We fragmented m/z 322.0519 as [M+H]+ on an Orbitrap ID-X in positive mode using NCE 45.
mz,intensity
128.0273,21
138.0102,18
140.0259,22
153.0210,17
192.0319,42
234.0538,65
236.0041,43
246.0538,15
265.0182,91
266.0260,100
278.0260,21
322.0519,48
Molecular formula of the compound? C13H12ClN5OS. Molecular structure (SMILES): CC(=O)CSc1nnc2n1N=CN(c1cccc(Cl)c1)C2. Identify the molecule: 1-{[7-(3-chlorophenyl)-7,8-dihydro[1,2,4]triazolo[3,4-f][1,2,4]triazin-3-yl]sulfanyl}acetone.
